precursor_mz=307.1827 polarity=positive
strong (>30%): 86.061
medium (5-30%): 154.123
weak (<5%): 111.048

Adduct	[M+H]+
Formula	C17H23FN2O2
Smiles	c1(C)cc(F)cc(NC(=O)C2COCCN2C2CCCC2)c1
Instrument	Bruker timsTOF Pro 2
Collision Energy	60 eV
